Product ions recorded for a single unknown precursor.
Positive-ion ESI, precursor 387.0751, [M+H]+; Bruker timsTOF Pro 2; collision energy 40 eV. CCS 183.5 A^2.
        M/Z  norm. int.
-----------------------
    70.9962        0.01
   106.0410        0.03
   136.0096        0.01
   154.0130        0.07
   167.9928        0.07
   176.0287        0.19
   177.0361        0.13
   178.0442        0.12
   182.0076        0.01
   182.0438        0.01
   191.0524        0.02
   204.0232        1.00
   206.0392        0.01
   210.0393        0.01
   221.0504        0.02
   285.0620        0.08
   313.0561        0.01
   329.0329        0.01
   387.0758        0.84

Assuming [M+H]+, what neutral mass results? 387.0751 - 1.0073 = 386.0678 Da.
Elemental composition C18H15FN4OS2 (+1.8 ppm, RDBE 13), picked from 200 formulas within 10 ppm.
Subformula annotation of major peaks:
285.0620 C14H10FN4S+, loss of C4H6OS
204.0232 C9H6N3OS+, loss of C9H10FNS
177.0361 C10H9OS+, loss of C8H7FN4S
154.0130 C7H5FNS+, loss of C11H11N3OS
Record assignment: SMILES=Cc1nc(-c2ncccn2)sc1C(=O)N1CCCSc2ccc(F)cc21; formula=C18H15FN4OS2
